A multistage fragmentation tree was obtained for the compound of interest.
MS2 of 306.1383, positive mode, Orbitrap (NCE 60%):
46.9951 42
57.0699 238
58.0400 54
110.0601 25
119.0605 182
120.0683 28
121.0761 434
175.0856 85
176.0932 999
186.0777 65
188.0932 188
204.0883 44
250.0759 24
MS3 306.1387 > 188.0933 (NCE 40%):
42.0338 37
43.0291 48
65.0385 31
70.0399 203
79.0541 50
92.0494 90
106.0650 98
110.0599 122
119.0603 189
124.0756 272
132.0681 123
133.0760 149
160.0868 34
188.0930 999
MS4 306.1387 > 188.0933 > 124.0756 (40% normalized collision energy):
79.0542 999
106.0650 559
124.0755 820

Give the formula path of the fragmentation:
C14H20N5OS+ -(C5H10OS)-> C9H10N5+
adduct	[M+H]+
formula	C14H19N5OS
smiles	Cc1cccc(-c2nc(NC(=O)CSC(C)(C)C)n[nH]2)n1
